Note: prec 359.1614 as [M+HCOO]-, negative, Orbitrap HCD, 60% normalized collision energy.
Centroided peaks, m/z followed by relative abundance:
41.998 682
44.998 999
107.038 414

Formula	C18H22N2O3
Smiles	CCOc1ccc(NC(=O)NCC(C)(O)c2ccccc2)cc1
